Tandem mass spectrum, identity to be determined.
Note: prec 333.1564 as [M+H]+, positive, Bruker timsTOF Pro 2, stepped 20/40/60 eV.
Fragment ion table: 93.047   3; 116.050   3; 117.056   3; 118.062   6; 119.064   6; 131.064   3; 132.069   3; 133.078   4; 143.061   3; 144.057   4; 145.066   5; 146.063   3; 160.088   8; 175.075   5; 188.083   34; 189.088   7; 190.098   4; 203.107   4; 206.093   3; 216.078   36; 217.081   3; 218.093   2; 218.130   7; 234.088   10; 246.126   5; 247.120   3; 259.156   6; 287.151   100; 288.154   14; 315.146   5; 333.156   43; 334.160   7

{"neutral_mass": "332.1485", "precursor_ion": "C16H21N4O4+", "fragments": "287.151 C15H19N4O2+, 216.078 C11H10N3O2+, 188.083 C10H10N3O+", "neutral_losses": "CH2O2 (formic acid (or H2O + CO)) to 287.151", "formula": "C16H20N4O4", "rdbe": "9", "groups": "carboxylic acid; amide; pyridine; pyrazole", "smiles": "CCC(C(=O)O)N(C)C(=O)c1cc(C2CC2)nc2c1c(=O)[nH]n2C"}
